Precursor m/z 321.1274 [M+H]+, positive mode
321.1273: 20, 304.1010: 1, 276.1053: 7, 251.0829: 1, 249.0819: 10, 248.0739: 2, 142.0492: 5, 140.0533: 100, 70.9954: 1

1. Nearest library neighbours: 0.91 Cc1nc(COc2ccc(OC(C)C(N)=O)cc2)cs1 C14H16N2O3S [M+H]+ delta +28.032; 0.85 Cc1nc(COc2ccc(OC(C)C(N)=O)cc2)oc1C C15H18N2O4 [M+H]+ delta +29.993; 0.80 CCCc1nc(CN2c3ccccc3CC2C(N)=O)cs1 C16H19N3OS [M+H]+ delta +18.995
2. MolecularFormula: C16H20N2O3S
3. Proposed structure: CC(Oc1ccc(OCc2csc(C(C)C)n2)cc1)C(N)=O
4. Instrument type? Bruker timsTOF Pro 2
5. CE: 20 eV
6. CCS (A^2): 170.4
